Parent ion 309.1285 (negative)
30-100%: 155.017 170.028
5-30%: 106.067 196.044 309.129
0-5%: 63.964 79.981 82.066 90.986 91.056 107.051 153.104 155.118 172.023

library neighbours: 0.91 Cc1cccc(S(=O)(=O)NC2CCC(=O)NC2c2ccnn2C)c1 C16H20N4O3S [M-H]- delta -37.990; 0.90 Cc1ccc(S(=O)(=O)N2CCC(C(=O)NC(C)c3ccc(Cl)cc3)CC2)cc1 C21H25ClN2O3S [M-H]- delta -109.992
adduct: [M-H]-
candidate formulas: C13H16F2N6O (+1.3 ppm), C15H22N2O3S (+2.1 ppm), C13H24F2N2S2 (+2.8 ppm), C12H20F6O2 (-3.1 ppm), C12H20F2N2O5 (+5.6 ppm); 36 CHNOPSFCl formulas within 10 ppm
formula: C15H22N2O3S
smiles: Cc1cccc(S(=O)(=O)NC(C)C(=O)NC2CCCC2)c1
instrument: Bruker timsTOF Pro 2
collision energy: 40 eV
ccs: 175.9
